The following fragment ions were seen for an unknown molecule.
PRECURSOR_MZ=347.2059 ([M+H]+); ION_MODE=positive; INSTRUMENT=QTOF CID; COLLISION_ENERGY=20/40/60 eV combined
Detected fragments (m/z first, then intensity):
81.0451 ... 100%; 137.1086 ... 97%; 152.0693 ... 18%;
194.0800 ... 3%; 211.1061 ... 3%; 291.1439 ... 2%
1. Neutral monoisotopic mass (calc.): 346.1980
2. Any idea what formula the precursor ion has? C16H26F3N4O+
3. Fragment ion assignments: 211.1061 C8H14F3N2O+; 152.0693 C6H9F3N+; 81.0451 C4H5N2+
4. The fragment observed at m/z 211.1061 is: C8H14F3N2O+
5. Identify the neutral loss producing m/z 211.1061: C8H12N2
6. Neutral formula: C16H25F3N4O
7. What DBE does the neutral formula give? 5
8. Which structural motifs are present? amide, secondary amine, piperidine, pyrazole, trifluoromethyl
9. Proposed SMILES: C(F)(F)(F)C1CCC(NCc2cnn(C(C)(C)C)c2)CN1C(C)=O
